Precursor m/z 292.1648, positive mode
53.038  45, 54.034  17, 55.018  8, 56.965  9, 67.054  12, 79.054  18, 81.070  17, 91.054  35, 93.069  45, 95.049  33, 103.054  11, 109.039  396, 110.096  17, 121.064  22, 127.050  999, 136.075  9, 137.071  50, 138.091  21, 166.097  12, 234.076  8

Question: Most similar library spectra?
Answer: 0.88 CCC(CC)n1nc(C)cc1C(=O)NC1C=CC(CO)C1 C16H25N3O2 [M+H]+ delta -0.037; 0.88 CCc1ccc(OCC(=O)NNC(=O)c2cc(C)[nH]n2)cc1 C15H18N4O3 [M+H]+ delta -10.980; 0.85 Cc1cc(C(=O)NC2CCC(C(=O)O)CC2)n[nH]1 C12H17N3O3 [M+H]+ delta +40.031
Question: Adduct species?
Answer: [M+H]+
Question: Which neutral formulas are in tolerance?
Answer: C10H22ClN7O (+0.3 ppm), C15H21N3O3 (-2.6 ppm), C8H18FN9O2 (+2.7 ppm); 8 CHNOPSFCl formulas within 5 ppm
Question: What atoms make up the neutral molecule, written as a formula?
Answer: C15H21N3O3
Question: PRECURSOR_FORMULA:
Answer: C15H22N3O3+
Question: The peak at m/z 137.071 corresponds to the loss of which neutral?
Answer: C8H13NO2
Question: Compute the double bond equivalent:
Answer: 7
Question: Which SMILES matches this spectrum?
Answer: CCn1nc(C)cc1C(=O)N1CCC2(CC1)CC2C(=O)O
Question: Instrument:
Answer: Orbitrap ID-X
Question: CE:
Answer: NCE 60%
